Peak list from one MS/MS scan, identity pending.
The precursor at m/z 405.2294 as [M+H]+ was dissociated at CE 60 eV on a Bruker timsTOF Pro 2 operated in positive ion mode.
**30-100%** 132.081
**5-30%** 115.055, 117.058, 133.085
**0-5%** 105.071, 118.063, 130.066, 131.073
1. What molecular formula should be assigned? C24H28N4O2
2. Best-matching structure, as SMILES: O=C(CN1CCc2ccccc21)N1CCN(C(=O)CN2CCc3ccccc32)CC1
3. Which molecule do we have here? 2-(2,3-dihydro-1H-indol-1-yl)-1-{4-[2-(2,3-dihydro-1H-indol-1-yl)acetyl]piperazin-1-yl}ethan-1-one
